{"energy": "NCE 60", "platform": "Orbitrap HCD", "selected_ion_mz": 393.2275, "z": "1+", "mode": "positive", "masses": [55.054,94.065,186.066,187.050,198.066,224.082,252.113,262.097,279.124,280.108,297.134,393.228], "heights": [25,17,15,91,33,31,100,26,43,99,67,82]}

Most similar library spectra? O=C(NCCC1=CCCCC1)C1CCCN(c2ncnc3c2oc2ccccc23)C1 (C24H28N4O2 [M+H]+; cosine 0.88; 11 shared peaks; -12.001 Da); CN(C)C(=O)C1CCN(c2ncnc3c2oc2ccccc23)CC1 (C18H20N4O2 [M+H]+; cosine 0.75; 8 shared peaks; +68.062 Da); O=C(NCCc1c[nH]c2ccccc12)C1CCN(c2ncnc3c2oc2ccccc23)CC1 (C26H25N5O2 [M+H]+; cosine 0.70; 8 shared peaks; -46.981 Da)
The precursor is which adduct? [M+H]+
How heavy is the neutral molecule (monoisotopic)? 392.2212
Formula: C23H28N4O2
Peak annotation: 297.134 C16H17N4O2+, 280.108 C16H14N3O2+, 279.124 C16H15N4O+, 252.113 C15H14N3O+, 198.066 C11H8N3O+
Enter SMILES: O=C(NC1CCCCCC1)C1CCCN(c2ncnc3c2oc2ccccc23)C1
